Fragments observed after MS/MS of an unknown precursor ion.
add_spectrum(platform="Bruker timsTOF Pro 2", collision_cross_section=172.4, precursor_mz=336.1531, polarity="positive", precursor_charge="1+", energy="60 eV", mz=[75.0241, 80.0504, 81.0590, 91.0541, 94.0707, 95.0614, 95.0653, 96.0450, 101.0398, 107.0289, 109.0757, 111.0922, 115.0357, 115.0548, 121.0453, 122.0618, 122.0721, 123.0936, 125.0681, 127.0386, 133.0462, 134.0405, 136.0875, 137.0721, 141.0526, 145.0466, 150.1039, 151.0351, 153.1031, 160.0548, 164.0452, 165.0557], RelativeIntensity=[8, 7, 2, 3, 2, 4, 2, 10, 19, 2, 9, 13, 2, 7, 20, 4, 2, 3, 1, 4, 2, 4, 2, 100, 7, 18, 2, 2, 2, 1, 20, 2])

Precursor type [M+H]+; M(neutral) = 336.1531 - 1.0073 = 335.1458 Da.
The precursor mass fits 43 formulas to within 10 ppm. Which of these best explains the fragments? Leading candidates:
C10H19F2N9S +1.8 ppm, 99%
C17H19F2N3O2 +3.8 ppm, 99%
C10H16F3N9O +8.5 ppm, 99%
Fragment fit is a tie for C17H19F2N3O2 and C10H19F2N9S. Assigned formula C17H19F2N3O2 (+3.8 ppm, RDBE 9).
Taking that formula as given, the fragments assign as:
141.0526 C8H7F2+, loss of C9H13N3O2
134.0405 C8H5FN+, loss of C9H15FN2O2
121.0453 C8H6F+, loss of C9H14FN3O2
111.0922 C6H11N2+, loss of C11H9F2NO2
109.0757 C6H9N2+, loss of C11H11F2NO2
This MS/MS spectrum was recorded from Cc1nn(C)c(C)c1C(=O)N1CC(O)CC1c1cc(F)ccc1F, which has the formula C17H19F2N3O2.
